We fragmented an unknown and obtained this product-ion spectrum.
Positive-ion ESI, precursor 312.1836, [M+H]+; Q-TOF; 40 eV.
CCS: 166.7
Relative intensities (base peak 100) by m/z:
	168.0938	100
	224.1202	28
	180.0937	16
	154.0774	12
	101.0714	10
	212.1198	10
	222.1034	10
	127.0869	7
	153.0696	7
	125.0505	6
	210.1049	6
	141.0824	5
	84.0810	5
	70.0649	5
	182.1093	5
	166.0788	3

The [M+H]+ assignment implies a neutral mass of 312.1836 - 1.0073 = 311.1763 Da.
formula_candidates=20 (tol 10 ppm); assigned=C14H22FN5O2; error=+1.8 ppm; rdbe=6
Can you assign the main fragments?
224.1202 C11H15FN3O+, loss of C3H8N2O
222.1034 C11H13FN3O+, loss of C3H10N2O
212.1198 C10H15FN3O+, loss of C4H8N2O
180.0937 C9H11FN3+, loss of C5H12N2O2
168.0938 C8H11FN3+, loss of C6H12N2O2
154.0774 C7H9FN3+, loss of C7H14N2O2
127.0869 C6H11N2O+, loss of C8H12FN3O
125.0505 C6H6FN2+, loss of C8H17N3O2
101.0714 C4H9N2O+, loss of C10H14FN3O
The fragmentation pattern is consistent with CCc1ncnc(N2CCOC(CN(C)CC(N)=O)C2)c1F, formula C14H22FN5O2.
